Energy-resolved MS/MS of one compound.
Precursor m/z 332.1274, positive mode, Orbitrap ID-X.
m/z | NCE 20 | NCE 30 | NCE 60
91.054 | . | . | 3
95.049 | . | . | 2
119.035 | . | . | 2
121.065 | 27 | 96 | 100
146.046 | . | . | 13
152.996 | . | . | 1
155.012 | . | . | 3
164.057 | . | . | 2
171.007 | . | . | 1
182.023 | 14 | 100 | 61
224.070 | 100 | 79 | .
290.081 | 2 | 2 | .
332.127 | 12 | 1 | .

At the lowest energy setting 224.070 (C9H11ClN5+) is the base peak; at the highest, 121.065 (C8H9O+) is.
Adduct	[M+H]+
Fragments	224.070 C9H11ClN5+; 182.023 C6H5ClN5+; 146.046 C6H4N5+; 121.065 C8H9O+
Formula	C16H18ClN5O
Smiles	COc1ccc(CNc2nc(Cl)nc3c2ncn3C(C)C)cc1
